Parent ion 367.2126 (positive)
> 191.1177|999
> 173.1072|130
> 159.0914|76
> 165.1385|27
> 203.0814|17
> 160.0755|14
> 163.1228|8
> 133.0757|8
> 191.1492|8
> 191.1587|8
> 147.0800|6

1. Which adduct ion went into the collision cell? [M+H]+
2. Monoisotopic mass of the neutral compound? 366.2056
3. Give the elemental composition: C21H26N4O2
4. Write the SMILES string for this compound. Cn1cc(C(=O)NCCC2C(=O)Nc3ccccc32)c(C2CCCCC2)n1
5. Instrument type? Orbitrap ID-X
6. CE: NCE 30%
